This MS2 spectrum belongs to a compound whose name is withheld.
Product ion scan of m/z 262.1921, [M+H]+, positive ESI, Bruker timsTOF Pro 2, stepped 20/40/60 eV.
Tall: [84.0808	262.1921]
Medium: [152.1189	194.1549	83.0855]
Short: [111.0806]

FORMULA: C15H23N3O
GROUPS: amide; piperidine; pyrazole
SMILES: O=C(CC1CCCC1)N1CCCC(n2cccn2)C1
